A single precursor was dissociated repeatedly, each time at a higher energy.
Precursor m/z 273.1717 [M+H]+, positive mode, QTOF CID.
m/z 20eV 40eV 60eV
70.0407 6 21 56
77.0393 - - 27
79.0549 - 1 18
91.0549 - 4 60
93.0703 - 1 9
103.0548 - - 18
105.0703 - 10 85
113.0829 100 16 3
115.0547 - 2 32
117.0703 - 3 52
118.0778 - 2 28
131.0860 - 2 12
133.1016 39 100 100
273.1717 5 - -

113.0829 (C4H9N4+) dominates at low energy and 133.1016 (C10H13+) at high energy.
Q: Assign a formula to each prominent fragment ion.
133.1016 C10H13+; 131.0860 C10H11+; 118.0778 C9H10+; 117.0703 C9H9+; 115.0547 C9H7+; 113.0829 C4H9N4+; 105.0703 C8H9+; 103.0548 C8H7+
Suggest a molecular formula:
C15H20N4O
Inferred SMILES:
Cc1cc(C)c(CC(=O)N(C)Cc2nnc[nH]2)c(C)c1
